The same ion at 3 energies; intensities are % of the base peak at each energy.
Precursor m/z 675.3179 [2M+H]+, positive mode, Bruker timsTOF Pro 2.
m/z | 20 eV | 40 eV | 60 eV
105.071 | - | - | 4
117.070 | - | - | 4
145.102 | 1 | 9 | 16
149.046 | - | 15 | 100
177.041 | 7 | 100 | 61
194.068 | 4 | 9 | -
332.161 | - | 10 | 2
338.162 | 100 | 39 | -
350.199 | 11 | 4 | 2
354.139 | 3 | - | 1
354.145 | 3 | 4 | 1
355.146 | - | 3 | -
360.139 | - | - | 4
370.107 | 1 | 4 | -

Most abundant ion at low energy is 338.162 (C18H20N5O2+); at high energy it is 149.046 (C6H5N4O+).
1. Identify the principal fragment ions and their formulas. 338.162 C18H20N5O2+, 177.041 C7H5N4O2+, 149.046 C6H5N4O+, 145.102 C11H13+
2. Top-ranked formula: C18H19N5O2
3. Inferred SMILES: CC1(C)CN(C(=O)Cn2ncn3nccc3c2=O)C1c1ccccc1
4. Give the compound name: 5-[2-(3,3-dimethyl-2-phenylazetidin-1-yl)-2-oxoethyl]-4H,5H-pyrazolo[1,5-d][1,2,4]triazin-4-one
